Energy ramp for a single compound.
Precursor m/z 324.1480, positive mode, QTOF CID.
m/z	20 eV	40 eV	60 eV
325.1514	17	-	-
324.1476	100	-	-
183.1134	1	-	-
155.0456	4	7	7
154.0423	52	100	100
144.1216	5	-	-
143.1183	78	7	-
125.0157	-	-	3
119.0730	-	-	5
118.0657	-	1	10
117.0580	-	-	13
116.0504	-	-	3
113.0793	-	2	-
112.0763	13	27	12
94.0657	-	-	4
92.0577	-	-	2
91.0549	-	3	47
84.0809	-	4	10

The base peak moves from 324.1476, C16H23ClN3O2+, at the lowest energy to 154.0423, C8H9ClN+, at the highest.
Question: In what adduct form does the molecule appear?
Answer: [M+H]+
Question: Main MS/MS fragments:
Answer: 154.0423 C8H9ClN+, 143.1183 C7H15N2O+, 118.0657 C8H8N+, 117.0580 C8H7N+, 112.0763 C6H10NO+, 91.0549 C7H7+
Question: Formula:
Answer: C16H22ClN3O2
Question: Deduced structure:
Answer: CNC(=O)C1CCN(C(=O)CNc2c(C)cccc2Cl)CC1
